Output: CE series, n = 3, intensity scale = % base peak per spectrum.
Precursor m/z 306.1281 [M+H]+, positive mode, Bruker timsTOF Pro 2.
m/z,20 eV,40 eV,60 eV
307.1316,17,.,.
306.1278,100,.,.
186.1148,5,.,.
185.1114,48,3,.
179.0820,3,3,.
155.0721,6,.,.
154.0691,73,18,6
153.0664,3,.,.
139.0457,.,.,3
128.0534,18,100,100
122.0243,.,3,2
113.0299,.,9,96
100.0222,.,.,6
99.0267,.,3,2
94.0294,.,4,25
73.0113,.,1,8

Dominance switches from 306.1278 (C15H20N3O2S+) to 128.0534 (C6H10NS+) across the collision energy range.
1. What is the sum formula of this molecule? C15H19N3O2S
2. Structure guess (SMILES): s1c(CC)nc(C)c1C(C)N(C)C(=O)c1ncccc1O
